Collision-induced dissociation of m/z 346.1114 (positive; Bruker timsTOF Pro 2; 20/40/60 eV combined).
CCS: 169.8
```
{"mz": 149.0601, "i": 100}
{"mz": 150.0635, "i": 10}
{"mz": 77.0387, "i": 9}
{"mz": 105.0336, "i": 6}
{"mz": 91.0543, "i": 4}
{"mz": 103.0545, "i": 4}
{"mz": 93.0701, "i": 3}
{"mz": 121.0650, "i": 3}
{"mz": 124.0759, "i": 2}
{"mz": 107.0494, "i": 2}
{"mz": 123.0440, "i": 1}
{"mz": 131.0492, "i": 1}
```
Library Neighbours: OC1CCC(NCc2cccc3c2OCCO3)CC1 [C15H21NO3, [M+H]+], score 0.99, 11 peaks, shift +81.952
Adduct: [M+H]+
Candidate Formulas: C10H18ClF6N3O (-0.4 ppm), C18H19NO4S (+1.9 ppm), C15H23NO4S2 (-7.9 ppm); 75 CHNOPSFCl formulas within 10 ppm
Formula: C18H19NO4S
Diagnostic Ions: 91.0543 = benzyl/tropylium; 77.0387 = phenyl
Smiles: COc1ccccc1NC(=O)CSCc1cccc2c1OCCO2
